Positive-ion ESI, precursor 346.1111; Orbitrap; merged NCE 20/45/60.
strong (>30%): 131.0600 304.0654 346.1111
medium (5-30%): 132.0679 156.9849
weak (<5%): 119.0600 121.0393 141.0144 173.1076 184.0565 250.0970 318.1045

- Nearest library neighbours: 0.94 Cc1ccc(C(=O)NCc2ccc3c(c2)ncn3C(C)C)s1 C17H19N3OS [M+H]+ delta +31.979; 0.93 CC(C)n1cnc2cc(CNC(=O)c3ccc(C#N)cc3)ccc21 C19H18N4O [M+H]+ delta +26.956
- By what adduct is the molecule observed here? [M+H]+
- Top-ranked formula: C18H17ClFN3O
- Assigned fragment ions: 304.0654 C15H12ClFN3O+, 173.1076 C11H13N2+
- Which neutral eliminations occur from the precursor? C3H6 (propene) to 304.0654
- functional_groups: amide, benzene ring, imidazole, aryl fluoride, aryl chloride
- Propose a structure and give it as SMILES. CC(C)n1cnc2cc(CNC(=O)c3c(F)cccc3Cl)ccc21
- Any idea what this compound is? 2-CHLORO-6-FLUORO-N-{[1-(PROPAN-2-YL)-1H-1,3-BENZODIAZOL-5-YL]METHYL}BENZAMIDE
